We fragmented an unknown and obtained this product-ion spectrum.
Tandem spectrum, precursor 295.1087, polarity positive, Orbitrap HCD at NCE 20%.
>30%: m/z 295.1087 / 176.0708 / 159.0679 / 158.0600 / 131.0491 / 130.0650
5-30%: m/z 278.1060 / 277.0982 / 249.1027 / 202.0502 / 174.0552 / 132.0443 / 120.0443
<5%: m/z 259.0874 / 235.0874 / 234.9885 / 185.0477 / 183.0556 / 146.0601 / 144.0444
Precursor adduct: [M+H]+
Which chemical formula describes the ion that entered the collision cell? C17H15N2O3+
Assign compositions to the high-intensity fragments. 176.0708 C10H10NO2+; 174.0552 C10H8NO2+; 159.0679 C10H9NO+; 158.0600 C10H8NO+; 132.0443 C8H6NO+; 131.0491 C9H7O+; 130.0650 C9H8N+; 120.0443 C7H6NO+
Fragment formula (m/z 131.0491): C9H7O+
Molecular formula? C17H14N2O3
Rings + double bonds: 12
Output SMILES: c1ccccc1NC(=O)C12CC1C(=NO)c1ccccc1O2
What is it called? PHCCC
